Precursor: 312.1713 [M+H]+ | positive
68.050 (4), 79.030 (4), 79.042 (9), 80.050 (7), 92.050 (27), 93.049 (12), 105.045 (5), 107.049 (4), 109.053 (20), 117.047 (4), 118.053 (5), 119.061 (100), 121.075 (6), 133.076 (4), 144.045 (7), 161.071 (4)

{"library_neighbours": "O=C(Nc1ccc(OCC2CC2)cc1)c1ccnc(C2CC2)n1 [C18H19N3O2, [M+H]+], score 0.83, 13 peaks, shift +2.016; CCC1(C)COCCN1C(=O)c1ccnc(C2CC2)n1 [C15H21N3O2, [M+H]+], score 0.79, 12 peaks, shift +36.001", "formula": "C18H21N3O2", "smiles": "CCC(C)Oc1ccc(NC(=O)c2ccnc(C3CC3)n2)cc1", "name": "N-[4-(butan-2-yloxy)phenyl]-2-cyclopropylpyrimidine-4-carboxamide", "instrument": "Bruker timsTOF Pro 2", "collision_energy": "60 eV", "ccs": "191.0"}
